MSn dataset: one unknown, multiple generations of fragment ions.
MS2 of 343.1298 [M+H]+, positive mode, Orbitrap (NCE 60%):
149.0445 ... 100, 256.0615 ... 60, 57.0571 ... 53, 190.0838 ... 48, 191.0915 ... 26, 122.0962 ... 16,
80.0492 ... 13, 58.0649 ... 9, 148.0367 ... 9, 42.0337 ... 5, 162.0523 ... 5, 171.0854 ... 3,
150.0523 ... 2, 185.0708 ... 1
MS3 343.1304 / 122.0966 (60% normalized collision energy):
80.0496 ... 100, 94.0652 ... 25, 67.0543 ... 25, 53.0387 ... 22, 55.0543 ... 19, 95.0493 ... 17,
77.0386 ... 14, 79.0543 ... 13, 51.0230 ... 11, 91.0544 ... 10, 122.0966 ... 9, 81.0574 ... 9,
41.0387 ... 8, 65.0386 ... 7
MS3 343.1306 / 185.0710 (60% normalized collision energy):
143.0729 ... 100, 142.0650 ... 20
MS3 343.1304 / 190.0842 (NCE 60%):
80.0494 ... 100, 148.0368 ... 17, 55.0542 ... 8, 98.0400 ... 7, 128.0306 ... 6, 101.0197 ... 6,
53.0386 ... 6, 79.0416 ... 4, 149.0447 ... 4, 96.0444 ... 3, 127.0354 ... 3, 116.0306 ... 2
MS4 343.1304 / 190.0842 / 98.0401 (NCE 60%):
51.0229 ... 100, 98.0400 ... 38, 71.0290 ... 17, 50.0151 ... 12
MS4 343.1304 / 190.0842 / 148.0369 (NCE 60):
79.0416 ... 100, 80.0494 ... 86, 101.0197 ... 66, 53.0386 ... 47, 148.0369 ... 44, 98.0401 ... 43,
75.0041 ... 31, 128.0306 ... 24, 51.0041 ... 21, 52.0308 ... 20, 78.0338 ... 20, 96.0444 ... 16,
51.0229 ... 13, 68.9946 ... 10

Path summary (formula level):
C13H22F3N2O3S+, minus C4H11NO3S gives C9H11F3N+, minus C3H6 gives C6H5F3N+
1. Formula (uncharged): C13H21F3N2O3S
2. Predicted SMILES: CC(C)NC(=O)CN1CC2C(C(F)(F)F)(CCCS2(=O)=O)C1
